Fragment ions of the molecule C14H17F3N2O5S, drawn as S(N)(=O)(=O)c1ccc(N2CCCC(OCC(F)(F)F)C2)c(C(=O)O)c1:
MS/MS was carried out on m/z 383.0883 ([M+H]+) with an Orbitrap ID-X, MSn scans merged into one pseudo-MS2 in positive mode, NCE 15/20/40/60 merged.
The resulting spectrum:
- s (> 30 %): 184.0757 [C12H10NO+], 185.0835, 237.0328 [C10H9N2O3S+], 383.0881 [C14H18F3N2O5S+]
- m (5–30 %): 130.0651 [C9H8N+], 167.0730, 283.0750 [C12H15N2O4S+], 365.0772 [C14H16F3N2O4S+]
